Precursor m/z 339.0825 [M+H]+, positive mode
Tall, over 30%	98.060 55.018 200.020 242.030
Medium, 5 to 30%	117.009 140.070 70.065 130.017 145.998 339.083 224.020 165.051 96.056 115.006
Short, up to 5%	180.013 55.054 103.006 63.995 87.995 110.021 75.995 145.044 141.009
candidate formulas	C12H14ClF3N4O2 (-1.5 ppm), C8H20Cl2N4O6 (-2.3 ppm), C11H15FN2O9 (-2.8 ppm), C14H18Cl2F2N2O (-3.6 ppm); 54 CHNOPSFCl formulas within 5 ppm
formula	C12H14ClF3N4O2
precursor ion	C12H15ClF3N4O2+
fragments	242.030 C7H8ClF3N3O+; 200.020 C5H6ClF3N3+; 140.070 C7H10NO2+; 98.060 C5H8NO+; 55.018 C3H3O+
smiles	O=C(CC1CCCC(=O)N1)Nc1nn(CC(F)(F)F)cc1Cl
instrument	Orbitrap ID-X, MSn scans merged into one pseudo-MS2
collision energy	merged NCE 20/30/40/60
